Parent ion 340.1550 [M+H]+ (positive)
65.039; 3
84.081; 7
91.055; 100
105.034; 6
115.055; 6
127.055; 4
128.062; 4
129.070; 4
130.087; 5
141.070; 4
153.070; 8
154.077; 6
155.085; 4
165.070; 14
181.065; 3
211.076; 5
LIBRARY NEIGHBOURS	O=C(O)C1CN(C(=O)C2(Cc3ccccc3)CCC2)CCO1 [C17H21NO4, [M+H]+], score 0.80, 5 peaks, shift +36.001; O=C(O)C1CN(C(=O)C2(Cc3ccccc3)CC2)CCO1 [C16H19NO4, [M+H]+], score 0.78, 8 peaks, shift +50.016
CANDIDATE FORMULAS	C20H21NO4 (+2.0 ppm), C15H22ClN5O2 (+4.5 ppm), C18H18FN5O (-5.4 ppm), C15H21F4NO3 (+5.8 ppm), C21H22FNS (+6.0 ppm); 46 CHNOPSFCl formulas within 10 ppm
FORMULA	C20H21NO4
NAME	2-oxo-2-(pyrrolidin-1-yl)ethyl 2-(benzyloxy)benzoate
SMILES	O=C(OCC(=O)N1CCCC1)c1ccccc1OCc1ccccc1
INSTRUMENT	Bruker timsTOF Pro 2
COLLISION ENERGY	60 eV
CCS	188.4
